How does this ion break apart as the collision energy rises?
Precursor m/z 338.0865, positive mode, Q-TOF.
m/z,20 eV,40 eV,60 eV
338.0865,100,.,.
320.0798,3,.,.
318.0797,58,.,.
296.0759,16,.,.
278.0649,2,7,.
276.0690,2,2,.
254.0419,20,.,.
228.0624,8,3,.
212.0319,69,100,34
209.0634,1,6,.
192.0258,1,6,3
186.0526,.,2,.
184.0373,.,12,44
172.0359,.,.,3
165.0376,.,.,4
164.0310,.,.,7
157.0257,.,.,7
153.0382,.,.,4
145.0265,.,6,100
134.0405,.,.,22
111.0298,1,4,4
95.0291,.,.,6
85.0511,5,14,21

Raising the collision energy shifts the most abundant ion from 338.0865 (C14H11F3N5O2+) to 145.0265 (C7H4F3+).
{"adduct": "[M+H]+", "fragments": "318.0797 C14H10F2N5O2+, 296.0759 C12H9F3N5O+, 254.0419 C12H7F3NO2+, 212.0319 C10H5F3NO+, 184.0373 C9H5F3N+, 145.0265 C7H4F3+, 85.0511 C2H5N4+", "formula": "C14H10F3N5O2", "name": "5-methyl-N-(4H-1,2,4-triazol-3-yl)-3-[4-(trifluoromethyl)phenyl]-1,2-oxazole-4-carboxamide", "smiles": "Cc1onc(-c2ccc(C(F)(F)F)cc2)c1C(=O)Nc1nnc[nH]1"}
